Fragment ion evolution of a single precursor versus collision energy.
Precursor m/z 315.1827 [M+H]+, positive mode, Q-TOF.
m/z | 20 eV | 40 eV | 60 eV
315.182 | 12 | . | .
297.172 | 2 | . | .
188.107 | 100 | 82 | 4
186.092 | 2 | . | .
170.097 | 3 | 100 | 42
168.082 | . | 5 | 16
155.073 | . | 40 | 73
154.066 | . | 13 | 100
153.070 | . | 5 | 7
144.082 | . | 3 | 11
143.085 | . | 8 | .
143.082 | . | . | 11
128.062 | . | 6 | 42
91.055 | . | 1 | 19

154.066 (C11H8N+) becomes the base peak at high energy, while 188.107 (C12H14NO+) holds that role at low energy.
Fragments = 188.107 C12H14NO+, 170.097 C12H12N+, 168.082 C12H10N+, 155.073 C11H9N+, 154.066 C11H8N+, 144.082 C10H10N+, 128.062 C10H8+, 91.055 C7H7+
Formula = C17H22N4O2
Smiles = n1c(CO)cc(NC(=O)c2cc(C)ccc2N2CCCC2)n1C
